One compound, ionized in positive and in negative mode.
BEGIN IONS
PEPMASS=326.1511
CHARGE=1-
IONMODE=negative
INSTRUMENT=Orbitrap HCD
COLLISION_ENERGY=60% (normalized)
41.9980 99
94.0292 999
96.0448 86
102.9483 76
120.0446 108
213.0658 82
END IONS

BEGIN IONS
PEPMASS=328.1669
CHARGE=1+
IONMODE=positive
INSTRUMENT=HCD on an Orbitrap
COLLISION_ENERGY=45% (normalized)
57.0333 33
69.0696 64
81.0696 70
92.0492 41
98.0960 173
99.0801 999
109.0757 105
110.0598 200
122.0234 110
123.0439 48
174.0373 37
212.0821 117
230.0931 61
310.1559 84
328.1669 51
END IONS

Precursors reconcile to 327.1584 from 326.1511 as [M-H]-, 327.1596 from 328.1669 as [M+H]+.
1. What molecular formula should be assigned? C18H21N3O3
2. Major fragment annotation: from the [M-H]- precursor, 96.0448 C5H6NO-, 94.0292 C5H4NO-, 41.9980 CNO-
3. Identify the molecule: 1-[2-(MORPHOLIN-4-YL)ETHYL]-6-OXO-N-PHENYL-1,6-DIHYDROPYRIDINE-3-CARBOXAMIDE
4. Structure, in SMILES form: O=C(Nc1ccccc1)c1ccc(=O)n(CCN2CCOCC2)c1
